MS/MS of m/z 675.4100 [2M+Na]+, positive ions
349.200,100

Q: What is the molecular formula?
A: C19H26N4O
Q: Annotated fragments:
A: 349.200 C19H26N4NaO+
Q: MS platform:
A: Bruker timsTOF Pro 2
Q: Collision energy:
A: 20 eV
Q: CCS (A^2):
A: 253.3
